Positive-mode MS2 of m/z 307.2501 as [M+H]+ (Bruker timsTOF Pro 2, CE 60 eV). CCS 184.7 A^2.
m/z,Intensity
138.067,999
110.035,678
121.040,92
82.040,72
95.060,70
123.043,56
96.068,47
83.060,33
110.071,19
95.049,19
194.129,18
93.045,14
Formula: C17H30N4O
Rdbe: 5
Smiles: CCc1c(NC(=O)N2CC(C)(C)C2(C)C)cnn1CC(C)C
